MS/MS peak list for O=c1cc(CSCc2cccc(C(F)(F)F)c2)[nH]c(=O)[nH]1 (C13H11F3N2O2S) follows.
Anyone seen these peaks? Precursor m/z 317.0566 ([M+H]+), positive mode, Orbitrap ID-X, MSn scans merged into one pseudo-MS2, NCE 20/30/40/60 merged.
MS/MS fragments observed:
mass = 317.0569 | height = 49 | label = C13H12F3N2O2S+ / mass = 297.0507 | height = 42 | label = C13H11F2N2O2S+ / mass = 217.0119 | height = 64 / mass = 191.0325 | height = 70 / mass = 189.0168 | height = 40 / mass = 159.0415 | height = 100 | label = C8H6F3+ / mass = 109.0447 | height = 61 | label = C7H6F+ / mass = 44.9793 | height = 46 | label = CHS+
